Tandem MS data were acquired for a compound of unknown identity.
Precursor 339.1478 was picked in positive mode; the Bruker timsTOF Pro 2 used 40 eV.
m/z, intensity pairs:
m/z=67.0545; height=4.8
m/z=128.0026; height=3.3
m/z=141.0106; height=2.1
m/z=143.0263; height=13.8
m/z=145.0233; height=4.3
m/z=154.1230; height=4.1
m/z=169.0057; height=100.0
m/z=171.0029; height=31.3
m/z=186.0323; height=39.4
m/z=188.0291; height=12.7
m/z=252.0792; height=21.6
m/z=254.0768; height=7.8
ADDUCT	[M+H]+
FORMULA	C17H23ClN2O3
SMILES	COc1ccc(C(=O)NC2CCCC2N2CCC(O)C2)cc1Cl
NAME	3-chloro-N-[(1R,2S)-2-(3-hydroxypyrrolidin-1-yl)cyclopentyl]-4-methoxybenzamide
